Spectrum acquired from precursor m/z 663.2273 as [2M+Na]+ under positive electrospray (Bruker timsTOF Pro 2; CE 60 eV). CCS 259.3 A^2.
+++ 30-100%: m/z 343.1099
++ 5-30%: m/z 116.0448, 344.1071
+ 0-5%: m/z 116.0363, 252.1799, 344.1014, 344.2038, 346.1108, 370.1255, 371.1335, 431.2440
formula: C16H20N2O3S
smiles: c1cccc(NS(=O)(=O)c2cc(C(C)(C)C)ccc2OC)n1
